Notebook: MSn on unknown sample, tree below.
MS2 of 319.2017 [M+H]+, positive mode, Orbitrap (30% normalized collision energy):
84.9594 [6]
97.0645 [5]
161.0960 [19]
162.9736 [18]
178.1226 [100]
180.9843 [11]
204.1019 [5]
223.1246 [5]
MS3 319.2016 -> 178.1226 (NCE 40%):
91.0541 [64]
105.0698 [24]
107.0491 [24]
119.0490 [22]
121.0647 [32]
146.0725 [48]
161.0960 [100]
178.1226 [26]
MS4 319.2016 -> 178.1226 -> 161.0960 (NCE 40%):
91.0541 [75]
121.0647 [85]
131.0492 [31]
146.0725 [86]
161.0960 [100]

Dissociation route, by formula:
C18H27N2O3+ -(C7H11NO2)-> C11H16NO+ -(H3N)-> C11H13O+
Elemental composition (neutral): C18H26N2O3. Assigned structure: COc1ccccc1C1CCN(C(=O)NC2CCC(O)CC2)C1.
